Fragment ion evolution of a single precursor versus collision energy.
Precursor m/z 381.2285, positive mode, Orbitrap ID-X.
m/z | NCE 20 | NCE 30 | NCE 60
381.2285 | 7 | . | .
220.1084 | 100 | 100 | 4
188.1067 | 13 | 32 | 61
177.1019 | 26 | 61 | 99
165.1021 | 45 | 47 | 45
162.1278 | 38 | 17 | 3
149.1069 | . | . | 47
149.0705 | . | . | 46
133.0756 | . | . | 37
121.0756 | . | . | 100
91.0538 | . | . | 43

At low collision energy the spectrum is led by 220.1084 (C11H14N3O2+); at high energy, 121.0756 (C7H9N2+) takes over.
Q: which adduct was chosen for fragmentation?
[M+H]+
Product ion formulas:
220.1084 C11H14N3O2+; 188.1067 C12H14NO+; 177.1019 C10H13N2O+; 165.1021 C9H13N2O+; 162.1278 C11H16N+; 149.1069 C9H13N2+; 149.0705 C8H9N2O+; 133.0756 C8H9N2+
Candidate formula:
C22H28N4O2
Identify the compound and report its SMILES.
C1CCC(Cc2ccccc2)N1C(=O)NCc1cccnc1N1CCOCC1
